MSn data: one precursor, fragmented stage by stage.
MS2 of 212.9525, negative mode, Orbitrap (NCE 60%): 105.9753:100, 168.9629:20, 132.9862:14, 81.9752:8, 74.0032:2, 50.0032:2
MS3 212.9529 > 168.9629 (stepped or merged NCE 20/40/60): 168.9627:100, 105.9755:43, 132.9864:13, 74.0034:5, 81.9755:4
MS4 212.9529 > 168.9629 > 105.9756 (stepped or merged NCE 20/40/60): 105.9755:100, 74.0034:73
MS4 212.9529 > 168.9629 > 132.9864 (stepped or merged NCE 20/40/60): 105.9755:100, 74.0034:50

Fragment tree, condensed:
C7H2ClN2O2S- -(CO2)-> C6H2ClN2S- -(ClH)-> C6HN2S-
Precursor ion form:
[M-H]-
What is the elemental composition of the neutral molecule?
C7H3ClN2O2S
Structural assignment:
n1cnc(Cl)c2cc(C(=O)O)sc12
Name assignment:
4-CHLOROTHIENO[2,3-D]PYRIMIDINE-6-CARBOXYLIC ACID
